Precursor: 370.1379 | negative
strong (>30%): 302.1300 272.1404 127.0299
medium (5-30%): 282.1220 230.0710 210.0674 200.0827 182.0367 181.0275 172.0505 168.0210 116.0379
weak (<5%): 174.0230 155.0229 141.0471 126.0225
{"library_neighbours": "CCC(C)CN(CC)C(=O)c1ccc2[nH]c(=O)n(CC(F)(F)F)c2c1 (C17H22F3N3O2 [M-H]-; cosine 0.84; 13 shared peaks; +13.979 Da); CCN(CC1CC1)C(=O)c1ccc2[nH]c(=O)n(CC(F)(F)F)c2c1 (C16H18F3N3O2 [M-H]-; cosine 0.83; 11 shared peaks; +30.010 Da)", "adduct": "[M-H]-", "neutral_mass": "371.1457", "candidate_formulas": "C15H25N5O2S2 (+0.6 ppm), C12H21ClF3N7O (+1.0 ppm), C17H20F3N3O3 (-1.3 ppm); 81 CHNOPSFCl formulas within 10 ppm", "formula": "C17H20F3N3O3", "fragments": "302.1300 C16H17FN3O2-, 282.1220 C14H15F3N3-, 272.1404 C15H18N3O2-, 210.0674 C12H8N3O-, 200.0827 C11H10N3O-, 172.0505 C9H6N3O-, 127.0299 C8H3N2-, 116.0379 C7H4N2-", "rdbe": "8", "groups": "amide, benzene ring, imidazole, trifluoromethyl", "smiles": "CCN(CC1CCOC1)C(=O)c1ccc2c(c1)[nH]c(=O)n2CC(F)(F)F", "name": "N-ethyl-2-oxo-N-[(oxolan-3-yl)methyl]-1-(2,2,2-trifluoroethyl)-2,3-dihydro-1H-1,3-benzodiazole-5-carboxamide", "instrument": "Bruker timsTOF Pro 2", "collision_energy": "60 eV", "ccs": "187.8"}
